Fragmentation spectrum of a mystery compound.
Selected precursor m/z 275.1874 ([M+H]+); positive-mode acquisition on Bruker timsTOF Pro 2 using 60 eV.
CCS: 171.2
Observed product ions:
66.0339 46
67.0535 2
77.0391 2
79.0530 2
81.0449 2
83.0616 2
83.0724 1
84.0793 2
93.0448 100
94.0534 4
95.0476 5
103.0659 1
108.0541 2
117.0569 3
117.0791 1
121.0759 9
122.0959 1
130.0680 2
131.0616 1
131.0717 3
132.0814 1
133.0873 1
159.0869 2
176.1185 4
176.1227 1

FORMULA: C15H22N4O
SMILES: C(=O)(NCC1CC1)C1(NCc2cncnc2)CCCC1
